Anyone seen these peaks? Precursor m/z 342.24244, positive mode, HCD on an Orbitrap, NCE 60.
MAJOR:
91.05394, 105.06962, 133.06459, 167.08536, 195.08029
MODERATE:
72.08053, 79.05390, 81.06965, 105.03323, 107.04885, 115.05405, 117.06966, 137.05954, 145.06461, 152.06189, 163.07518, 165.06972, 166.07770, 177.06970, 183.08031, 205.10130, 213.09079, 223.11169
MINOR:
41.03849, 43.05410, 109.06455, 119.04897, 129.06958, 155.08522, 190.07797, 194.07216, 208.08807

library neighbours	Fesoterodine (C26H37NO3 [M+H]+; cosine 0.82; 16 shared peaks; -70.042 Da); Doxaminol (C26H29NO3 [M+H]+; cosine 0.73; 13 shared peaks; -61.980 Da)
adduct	[M+H]+
neutral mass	341.2355
formula	C22H31NO2
precursor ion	C22H32NO2+
diagnostic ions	107.04885 = hydroxybenzyl, 91.05394 = benzyl/tropylium
class	Benzenoids > Benzene and substituted derivatives > Diphenylmethanes
smiles	CC(C)N(CCC(c1ccccc1)c1cc(CO)ccc1O)C(C)C
name	Desfesoterodine
